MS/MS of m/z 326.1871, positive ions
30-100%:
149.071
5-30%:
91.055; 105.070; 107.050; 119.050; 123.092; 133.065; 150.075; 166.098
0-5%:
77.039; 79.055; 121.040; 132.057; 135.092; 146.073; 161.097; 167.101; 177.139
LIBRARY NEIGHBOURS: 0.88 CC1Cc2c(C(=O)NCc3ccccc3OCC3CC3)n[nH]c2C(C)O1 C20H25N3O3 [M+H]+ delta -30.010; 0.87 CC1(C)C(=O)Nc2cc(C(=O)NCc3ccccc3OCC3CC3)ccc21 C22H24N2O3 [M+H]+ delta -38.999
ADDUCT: [M+H]+
FORMULA: C19H23N3O2
NAME: N-{[2-(cyclopropylmethoxy)phenyl]methyl}-4H,5H,6H,7H-pyrazolo[1,5-a]pyridine-3-carboxamide
SMILES: O=C(NCc1ccccc1OCC1CC1)c1cnn2c1CCCC2
INSTRUMENT: Bruker timsTOF Pro 2
COLLISION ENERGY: 40 eV
CCS: 182.1
